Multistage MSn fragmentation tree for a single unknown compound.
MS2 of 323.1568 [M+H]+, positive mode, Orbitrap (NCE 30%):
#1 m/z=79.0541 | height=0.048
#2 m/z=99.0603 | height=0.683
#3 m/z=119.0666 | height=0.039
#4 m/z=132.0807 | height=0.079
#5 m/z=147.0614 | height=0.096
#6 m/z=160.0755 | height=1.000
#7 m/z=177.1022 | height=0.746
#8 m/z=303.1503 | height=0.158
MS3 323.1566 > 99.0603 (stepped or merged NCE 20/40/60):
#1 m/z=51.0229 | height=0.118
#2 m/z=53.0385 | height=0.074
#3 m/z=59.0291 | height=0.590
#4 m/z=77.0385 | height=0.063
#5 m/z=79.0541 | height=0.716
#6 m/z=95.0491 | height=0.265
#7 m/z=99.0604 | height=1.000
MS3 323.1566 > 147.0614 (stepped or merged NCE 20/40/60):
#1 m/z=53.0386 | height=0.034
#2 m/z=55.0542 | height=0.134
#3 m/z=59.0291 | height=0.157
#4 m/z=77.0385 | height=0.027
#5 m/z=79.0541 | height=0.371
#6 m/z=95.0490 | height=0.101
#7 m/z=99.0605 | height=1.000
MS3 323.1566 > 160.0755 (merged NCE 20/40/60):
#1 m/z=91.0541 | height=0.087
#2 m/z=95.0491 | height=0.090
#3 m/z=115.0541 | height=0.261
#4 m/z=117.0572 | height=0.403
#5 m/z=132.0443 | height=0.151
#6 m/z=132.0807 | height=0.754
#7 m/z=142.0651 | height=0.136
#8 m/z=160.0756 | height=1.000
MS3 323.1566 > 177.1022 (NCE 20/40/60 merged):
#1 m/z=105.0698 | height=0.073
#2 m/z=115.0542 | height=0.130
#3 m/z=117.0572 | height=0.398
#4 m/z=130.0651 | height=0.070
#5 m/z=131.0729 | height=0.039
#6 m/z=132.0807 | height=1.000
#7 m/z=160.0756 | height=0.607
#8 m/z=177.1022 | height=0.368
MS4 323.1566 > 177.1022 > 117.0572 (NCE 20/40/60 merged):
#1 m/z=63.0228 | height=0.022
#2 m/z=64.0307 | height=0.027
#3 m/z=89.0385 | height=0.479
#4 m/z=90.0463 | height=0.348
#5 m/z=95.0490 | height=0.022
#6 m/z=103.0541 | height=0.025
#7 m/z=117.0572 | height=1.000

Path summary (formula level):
C17H21F2N2O2+ -(C11H13FN2O2)-> C6H8F+
C17H21F2N2O2+ -(C10H12N2O)-> C7H9F2O+
C17H21F2N2O2+ -(C7H11F2NO)-> C10H10NO+
C17H21F2N2O2+ -(C7H8F2O)-> C10H13N2O+ -(C2H6NO)-> C8H7N+
1. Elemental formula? C17H20F2N2O2
2. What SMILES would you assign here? NC(=O)C1Cc2ccccc2N(C(=O)C2CCCC(F)(F)C2)C1
